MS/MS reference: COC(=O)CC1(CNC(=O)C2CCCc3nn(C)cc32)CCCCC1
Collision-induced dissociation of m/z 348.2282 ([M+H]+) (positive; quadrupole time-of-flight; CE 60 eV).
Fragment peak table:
strong (>30%): 135.092
medium (5-30%): 94.066 108.082 120.069
weak (<5%): 77.040 93.058 95.061 95.086 118.066 119.061 121.076 133.076
